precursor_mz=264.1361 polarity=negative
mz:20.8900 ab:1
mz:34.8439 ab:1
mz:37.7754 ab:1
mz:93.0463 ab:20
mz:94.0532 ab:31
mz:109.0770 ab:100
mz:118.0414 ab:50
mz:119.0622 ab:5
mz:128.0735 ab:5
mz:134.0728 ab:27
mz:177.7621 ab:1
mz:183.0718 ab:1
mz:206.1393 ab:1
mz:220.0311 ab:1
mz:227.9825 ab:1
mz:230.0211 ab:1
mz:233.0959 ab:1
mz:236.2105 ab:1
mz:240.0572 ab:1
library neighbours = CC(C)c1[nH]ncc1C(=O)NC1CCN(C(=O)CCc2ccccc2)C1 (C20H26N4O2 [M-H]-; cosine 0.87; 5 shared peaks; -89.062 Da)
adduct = [M-H]-
formula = C13H19N3O3
fragments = 134.0728 C7H8N3-; 118.0414 C6H4N3-; 109.0770 C6H9N2-
rdbe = 6
name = 1-({[5-(propan-2-yl)-1H-pyrazol-3-yl]formamido}methyl)cyclobutane-1-carboxylic acid
smiles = CC(C)c1cc(C(=O)NCC2(C(=O)O)CCC2)n[nH]1
instrument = Bruker timsTOF Pro 2
collision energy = 60 eV
ccs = 168.5
